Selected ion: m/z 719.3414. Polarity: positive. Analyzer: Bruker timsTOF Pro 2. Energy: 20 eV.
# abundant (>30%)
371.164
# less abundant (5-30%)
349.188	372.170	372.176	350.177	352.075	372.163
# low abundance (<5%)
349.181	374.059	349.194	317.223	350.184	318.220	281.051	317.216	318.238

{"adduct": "[2M+Na]+", "formula": "C15H23F3N4O2", "precursor_ion": "C30H46F6N8NaO4+"}
